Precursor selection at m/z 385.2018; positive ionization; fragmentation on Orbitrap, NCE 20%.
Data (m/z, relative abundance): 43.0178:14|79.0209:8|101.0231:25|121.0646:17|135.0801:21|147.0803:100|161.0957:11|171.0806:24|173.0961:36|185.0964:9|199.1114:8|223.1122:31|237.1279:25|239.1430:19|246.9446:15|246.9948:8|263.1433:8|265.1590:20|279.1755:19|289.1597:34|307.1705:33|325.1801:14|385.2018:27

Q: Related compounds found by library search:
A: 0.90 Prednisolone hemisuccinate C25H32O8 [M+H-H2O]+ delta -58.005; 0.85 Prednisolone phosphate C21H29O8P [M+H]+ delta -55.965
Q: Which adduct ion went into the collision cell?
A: [M+H-H2O]+
Q: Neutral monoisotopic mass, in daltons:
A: 402.2042
Q: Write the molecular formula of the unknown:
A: C23H30O6
Q: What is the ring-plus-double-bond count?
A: 9
Q: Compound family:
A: Pregnane steroids
Q: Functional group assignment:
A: ester, ketone, alcohol, steroid-type tetracycle
Q: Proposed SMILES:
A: CC(=O)OCC(=O)C1(O)CCC2C3CCC4=CC(=O)C=CC4(C)C3C(O)CC21C
Q: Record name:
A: prednisolone acetate
Q: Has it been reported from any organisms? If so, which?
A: Rehmannia glutinosa
